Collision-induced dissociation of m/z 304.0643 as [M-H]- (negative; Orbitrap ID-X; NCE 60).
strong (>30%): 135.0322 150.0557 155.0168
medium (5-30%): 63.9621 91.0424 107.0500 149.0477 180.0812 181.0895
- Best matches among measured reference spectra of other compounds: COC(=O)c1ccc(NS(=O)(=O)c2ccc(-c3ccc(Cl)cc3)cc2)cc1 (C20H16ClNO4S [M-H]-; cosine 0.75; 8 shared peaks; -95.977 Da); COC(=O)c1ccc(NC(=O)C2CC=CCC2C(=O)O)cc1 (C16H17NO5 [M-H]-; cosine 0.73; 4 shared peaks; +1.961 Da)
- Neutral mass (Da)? 305.0722
- Neutral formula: C15H15NO4S
- Chemical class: Toluenes
- Inferred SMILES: COC(=O)c1cccc(NS(=O)(=O)c2ccc(C)cc2)c1
- Any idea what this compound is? MSAB
